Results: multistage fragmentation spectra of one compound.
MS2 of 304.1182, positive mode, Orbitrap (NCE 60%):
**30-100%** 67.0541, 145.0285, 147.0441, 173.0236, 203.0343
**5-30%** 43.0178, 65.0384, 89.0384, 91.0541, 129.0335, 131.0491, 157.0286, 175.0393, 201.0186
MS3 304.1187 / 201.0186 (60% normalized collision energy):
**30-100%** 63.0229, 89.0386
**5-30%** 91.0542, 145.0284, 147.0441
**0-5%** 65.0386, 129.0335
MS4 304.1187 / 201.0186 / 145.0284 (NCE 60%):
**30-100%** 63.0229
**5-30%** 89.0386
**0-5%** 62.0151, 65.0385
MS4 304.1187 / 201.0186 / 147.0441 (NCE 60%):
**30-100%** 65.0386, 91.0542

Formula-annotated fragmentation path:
C16H18NO5+, minus C5H13NO gives C11H5O4+, minus C2O2 gives C9H5O2+
- Adduct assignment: [M+NH4]+
- Write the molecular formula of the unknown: C16H14O5
- Chemotaxonomic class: Furanocoumarins
- Biosynthetic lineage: Shikimates and Phenylpropanoids > Coumarins
- Give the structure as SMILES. CC1(C)OC1COc1c2occc2cc2ccc(=O)oc12
- Identified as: Heraclenin
